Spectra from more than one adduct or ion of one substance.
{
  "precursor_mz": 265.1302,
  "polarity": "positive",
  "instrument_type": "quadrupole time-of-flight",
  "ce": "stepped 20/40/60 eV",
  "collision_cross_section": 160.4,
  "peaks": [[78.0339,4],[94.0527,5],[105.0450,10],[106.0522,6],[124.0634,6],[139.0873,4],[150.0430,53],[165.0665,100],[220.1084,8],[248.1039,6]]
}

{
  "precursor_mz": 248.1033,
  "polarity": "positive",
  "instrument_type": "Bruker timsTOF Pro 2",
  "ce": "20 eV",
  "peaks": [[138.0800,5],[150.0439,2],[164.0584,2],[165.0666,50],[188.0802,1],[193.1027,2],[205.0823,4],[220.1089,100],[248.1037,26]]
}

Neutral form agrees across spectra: 264.1229 from 265.1302 as [M+H]+; 264.1226 from 248.1033 as [M+H-NH3]+.
- Proposed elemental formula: C12H16N4O3
- Which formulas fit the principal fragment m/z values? from the [M+H-NH3]+ precursor, 220.1089 C11H14N3O2+, 165.0666 C8H9N2O2+, 138.0800 C7H10N2O+
- Proposed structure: COc1ncc(C)cc1NC(=O)NC1(C(N)=O)CC1
- So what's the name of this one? 1-{[(2-methoxy-5-methylpyridin-3-yl)carbamoyl]amino}cyclopropane-1-carboxamide
